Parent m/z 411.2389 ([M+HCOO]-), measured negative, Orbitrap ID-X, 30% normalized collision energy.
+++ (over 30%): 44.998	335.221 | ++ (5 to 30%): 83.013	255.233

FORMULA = C21H34O5
CLASS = Lipids and lipid-like molecules > Steroids and steroid derivatives > Hydroxysteroids
SMILES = CC12CCC(O)CC1CCC1C2C(O)CC2(C)C1CCC2(O)C(=O)CO
NAME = Allotetrahydrocortisol
